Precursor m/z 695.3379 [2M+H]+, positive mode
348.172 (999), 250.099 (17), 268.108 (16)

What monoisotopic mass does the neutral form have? 347.1645
Elemental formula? C18H22FN3O3
Give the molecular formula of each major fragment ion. 348.172 C18H23FN3O3+
Predicted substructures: amide; urea; benzene ring; morpholine; aryl fluoride
Name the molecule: 1-(4-fluoro-3-{9-oxa-6-azaspiro[4.5]decane-6-carbonyl}phenyl)imidazolidin-2-one
Propose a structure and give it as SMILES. O=C1NCCN1c1ccc(F)c(C(=O)N2CCOCC23CCCC3)c1
MS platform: Bruker timsTOF Pro 2
CE: 20 eV
Collision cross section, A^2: 247.4
